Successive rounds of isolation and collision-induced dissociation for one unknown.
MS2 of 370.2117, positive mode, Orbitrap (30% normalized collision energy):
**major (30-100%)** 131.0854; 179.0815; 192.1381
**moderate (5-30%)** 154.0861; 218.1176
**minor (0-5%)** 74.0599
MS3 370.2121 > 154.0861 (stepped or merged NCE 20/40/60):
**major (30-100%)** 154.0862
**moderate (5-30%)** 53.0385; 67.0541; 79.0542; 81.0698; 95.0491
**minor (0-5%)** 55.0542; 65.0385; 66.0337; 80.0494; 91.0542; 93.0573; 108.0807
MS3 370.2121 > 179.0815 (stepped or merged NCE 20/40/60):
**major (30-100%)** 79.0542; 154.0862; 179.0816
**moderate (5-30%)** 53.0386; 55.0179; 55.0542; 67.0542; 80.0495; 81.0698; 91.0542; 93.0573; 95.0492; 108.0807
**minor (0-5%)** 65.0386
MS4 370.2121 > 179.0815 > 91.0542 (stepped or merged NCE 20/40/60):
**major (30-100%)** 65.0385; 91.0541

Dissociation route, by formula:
C21H28N3O3+ -(C13H16N2O)-> C8H12NO2+
C21H28N3O3+ -(C12H17NO)-> C9H11N2O2+ -(C2H4N2O2)-> C7H7+
{"adduct": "[M+H]+", "formula": "C21H27N3O3", "smiles": "O=C(NCc1noc2c1CCCC2)N1CCOC(CCc2ccccc2)C1", "name": "2-(2-phenylethyl)-N-[(4,5,6,7-tetrahydro-1,2-benzoxazol-3-yl)methyl]morpholine-4-carboxamide"}
